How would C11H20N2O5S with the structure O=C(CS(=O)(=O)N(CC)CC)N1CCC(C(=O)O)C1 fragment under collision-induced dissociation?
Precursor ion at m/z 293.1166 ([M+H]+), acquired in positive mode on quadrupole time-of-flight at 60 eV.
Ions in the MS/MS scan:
m/z = 68.0510, 70.0663, 74.0972, 82.0660, 96.0452, 98.0611, 110.0609, 128.0719
rel. int. = 6, 13, 5, 10, 6, 14, 11, 100
CCS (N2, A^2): 163.8
